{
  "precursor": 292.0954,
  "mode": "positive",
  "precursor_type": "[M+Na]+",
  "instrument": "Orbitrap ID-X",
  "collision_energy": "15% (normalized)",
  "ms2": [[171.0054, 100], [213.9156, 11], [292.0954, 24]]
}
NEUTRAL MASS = 269.1052
FORMULA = C16H15NO3
GROUPS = carboxylic acid; amide; benzene ring
SMILES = Cc1cccc(C)c1NC(=O)c1ccccc1C(=O)O
NAME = Ftaxilide
